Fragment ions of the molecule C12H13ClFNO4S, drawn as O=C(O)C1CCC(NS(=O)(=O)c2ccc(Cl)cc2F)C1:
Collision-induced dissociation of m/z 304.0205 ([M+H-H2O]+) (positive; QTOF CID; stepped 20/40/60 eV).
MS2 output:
74.0148/4
81.0709/2
93.0140/10
94.0658/2
95.0498/8
108.9847/32
108.9922/7
116.9914/42
121.0682/2
128.9906/76
137.0604/37
144.9857/67
156.9963/12
192.9520/100
209.9780/16
304.0214/54
